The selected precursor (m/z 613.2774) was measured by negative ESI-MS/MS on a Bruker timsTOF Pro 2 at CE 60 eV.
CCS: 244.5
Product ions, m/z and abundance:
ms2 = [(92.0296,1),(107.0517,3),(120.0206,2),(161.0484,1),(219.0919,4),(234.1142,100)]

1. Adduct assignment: [2M-H]-
2. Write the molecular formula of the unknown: C16H21NO5
3. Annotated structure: COc1ccc(C(=O)N(CCC(=O)O)C2CCOCC2)cc1
